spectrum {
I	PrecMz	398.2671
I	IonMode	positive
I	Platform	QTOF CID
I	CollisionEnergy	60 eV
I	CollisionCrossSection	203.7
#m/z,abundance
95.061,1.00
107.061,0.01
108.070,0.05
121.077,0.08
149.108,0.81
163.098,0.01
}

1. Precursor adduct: [M+H]+
2. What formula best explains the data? C21H31N7O
3. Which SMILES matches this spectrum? CNC(=O)c1nc(C)c(C)c(N2CCC(NCc3cnn(C4CCC4)c3C)C2)n1
